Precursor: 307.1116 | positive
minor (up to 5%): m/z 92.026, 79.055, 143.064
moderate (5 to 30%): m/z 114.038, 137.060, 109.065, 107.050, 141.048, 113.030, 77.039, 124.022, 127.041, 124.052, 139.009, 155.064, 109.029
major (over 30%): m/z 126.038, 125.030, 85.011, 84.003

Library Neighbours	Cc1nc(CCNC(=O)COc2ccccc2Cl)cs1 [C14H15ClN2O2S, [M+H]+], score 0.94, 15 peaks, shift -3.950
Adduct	[M+H]+
Candidate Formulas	C15H18N2O3S (+1.7 ppm), C18H14F4 (+3.8 ppm), C12H17ClF2N4O (-5.1 ppm), C15H18F4S (-7.2 ppm), C12H22N2O3S2 (-9.3 ppm); 50 CHNOPSFCl formulas within 10 ppm
Formula	C15H18N2O3S
Fragments	141.048 C6H9N2S+, 137.060 C8H9O2+, 126.038 C6H8NS+, 125.030 C6H7NS+, 114.038 C5H8NS+, 113.030 C5H7NS+, 109.065 C7H9O+, 107.050 C7H7O+
Smiles	COc1ccc(OCC(=O)NCCc2csc(C)n2)cc1
Instrument	Bruker timsTOF Pro 2
Collision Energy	40 eV
Ccs	176.8
